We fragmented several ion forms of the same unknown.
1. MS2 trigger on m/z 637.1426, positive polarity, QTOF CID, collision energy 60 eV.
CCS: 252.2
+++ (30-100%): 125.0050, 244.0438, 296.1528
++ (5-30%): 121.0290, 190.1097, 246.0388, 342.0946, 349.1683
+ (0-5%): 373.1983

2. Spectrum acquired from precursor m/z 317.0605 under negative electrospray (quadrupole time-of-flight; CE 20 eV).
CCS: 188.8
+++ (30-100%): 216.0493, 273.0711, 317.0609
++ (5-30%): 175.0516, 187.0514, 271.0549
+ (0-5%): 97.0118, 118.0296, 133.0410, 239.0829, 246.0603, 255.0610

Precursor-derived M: 318.0677 from 637.1426 as [2M+H]+; 318.0678 from 317.0605 as [M-H]-.
Molecular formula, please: C15H14N2O4S
Peak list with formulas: from the [2M+H]+ precursor, 244.0438 C13H10NO2S+; 125.0050 C6H5OS+
Any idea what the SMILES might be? Cc1csc(C(=O)Nc2ccc(C(=O)NCC(=O)O)cc2)c1
